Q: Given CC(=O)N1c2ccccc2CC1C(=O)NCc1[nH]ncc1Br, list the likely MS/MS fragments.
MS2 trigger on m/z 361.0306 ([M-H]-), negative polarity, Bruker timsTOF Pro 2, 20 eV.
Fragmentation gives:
BEGIN PEAKS
161.0723 [7];
203.0831 [7];
215.9770 [3];
319.0198 [100];
361.0303 [10]
END PEAKS
Collision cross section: 184.2
